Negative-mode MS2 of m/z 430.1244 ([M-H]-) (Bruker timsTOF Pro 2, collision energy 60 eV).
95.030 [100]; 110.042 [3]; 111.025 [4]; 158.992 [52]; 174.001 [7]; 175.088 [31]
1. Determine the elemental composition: C21H22FN3O4S
2. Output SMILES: O=C(Nc1cccc(N2CCCC2=O)c1)C1CCCN1S(=O)(=O)c1ccc(F)cc1
